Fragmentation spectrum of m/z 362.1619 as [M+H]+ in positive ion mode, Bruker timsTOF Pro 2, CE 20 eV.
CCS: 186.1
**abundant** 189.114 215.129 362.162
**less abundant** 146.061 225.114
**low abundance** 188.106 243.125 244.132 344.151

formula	C20H19N5O2
smiles	C(C)c1n[nH]c(-c2ccccc2NC(=O)C(C)Oc2ccc(C#N)cc2)n1
